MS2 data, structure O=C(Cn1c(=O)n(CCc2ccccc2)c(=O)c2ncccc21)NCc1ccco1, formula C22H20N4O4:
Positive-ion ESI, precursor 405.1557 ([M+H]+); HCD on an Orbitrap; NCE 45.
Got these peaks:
79.0538	3% C6H7+,
81.0331	57% C5H5O+,
105.0695	100% C8H9+,
107.0599	19%,
151.0498	6%,
176.0452	5% C8H6N3O2+,
204.0402	15% C9H6N3O3+,
280.1082	6% C16H14N3O2+
